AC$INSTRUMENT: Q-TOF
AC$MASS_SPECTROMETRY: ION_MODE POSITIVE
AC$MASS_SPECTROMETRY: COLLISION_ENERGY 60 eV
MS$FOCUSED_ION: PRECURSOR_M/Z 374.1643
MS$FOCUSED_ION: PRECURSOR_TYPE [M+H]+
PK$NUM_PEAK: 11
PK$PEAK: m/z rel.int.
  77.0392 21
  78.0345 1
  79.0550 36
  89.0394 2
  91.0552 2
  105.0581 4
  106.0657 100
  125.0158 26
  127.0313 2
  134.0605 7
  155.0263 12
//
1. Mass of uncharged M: 373.1557
2. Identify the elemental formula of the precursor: C20H25ClN3O2+
3. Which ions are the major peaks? 155.0263 C8H8ClO+, 134.0605 C8H8NO+, 125.0158 C7H6Cl+, 106.0657 C7H8N+, 105.0581 C7H7N+, 79.0550 C6H7+, 77.0392 C6H5+
4. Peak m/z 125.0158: C7H6Cl+
5. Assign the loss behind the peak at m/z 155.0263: C12H17N3O
6. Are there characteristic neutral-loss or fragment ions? 125.0158 = chlorobenzyl, 77.0392 = phenyl
7. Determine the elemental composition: C20H24ClN3O2
8. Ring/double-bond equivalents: 10
9. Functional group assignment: amide; methoxy; tertiary amine; benzene ring; piperazine; aryl chloride
10. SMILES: COc1ccc(Cl)cc1CN1CCN(C(=O)c2cc[nH]c2C2CC2)CC1
11. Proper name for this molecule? 1-[(5-chloro-2-methoxyphenyl)methyl]-4-(2-cyclopropyl-1H-pyrrole-3-carbonyl)piperazine
